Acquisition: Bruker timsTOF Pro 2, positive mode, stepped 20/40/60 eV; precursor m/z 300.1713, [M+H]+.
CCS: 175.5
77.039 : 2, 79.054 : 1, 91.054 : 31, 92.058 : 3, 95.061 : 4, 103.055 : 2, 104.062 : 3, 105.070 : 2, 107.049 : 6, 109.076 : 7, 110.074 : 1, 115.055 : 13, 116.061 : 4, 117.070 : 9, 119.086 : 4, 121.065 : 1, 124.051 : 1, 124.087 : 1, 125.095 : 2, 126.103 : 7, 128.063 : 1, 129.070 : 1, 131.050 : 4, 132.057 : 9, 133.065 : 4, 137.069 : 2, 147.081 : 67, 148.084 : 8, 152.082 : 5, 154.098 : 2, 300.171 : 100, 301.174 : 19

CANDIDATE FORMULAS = C11H27Cl2N5 (-1.1 ppm), C9H23ClFN7O (+1.2 ppm), C17H21N3O2 (+2.2 ppm), C15H26NO3P (-3.4 ppm), C12H21F4N3O (+6.5 ppm); 22 CHNOPSFCl formulas within 10 ppm
FORMULA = C17H21N3O2
FRAGMENTS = 147.081 C10H11O+, 132.057 C7H6N3+, 126.103 C6H12N3+, 117.070 C9H9+, 115.055 C9H7+, 109.076 C6H9N2+, 107.049 C7H7O+, 91.054 C7H7+
NAME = N-(3-ethyl-1-methyl-1H-pyrazol-4-yl)-6-methoxy-2,3-dihydro-1H-indene-1-carboxamide
SMILES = CCc1nn(C)cc1NC(=O)C1CCc2ccc(OC)cc21
